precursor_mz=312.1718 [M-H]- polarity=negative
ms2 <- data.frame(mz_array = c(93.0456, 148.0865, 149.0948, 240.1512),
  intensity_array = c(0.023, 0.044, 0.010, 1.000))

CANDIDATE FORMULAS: C18H23N3O2 (+0.2 ppm), C9H25FN7O2P (-0.2 ppm), C8H21F2N9O2 (+1.4 ppm), C8H24FN9OS (-5.7 ppm); 26 CHNOPSFCl formulas within 10 ppm
FORMULA: C18H23N3O2
PRECURSOR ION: C18H22N3O2-
SMILES: CCn1cc(C2CCN(Cc3ccccc3C(=O)O)CC2)cn1
INSTRUMENT: Bruker timsTOF Pro 2
COLLISION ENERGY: 40 eV
CCS: 177.2
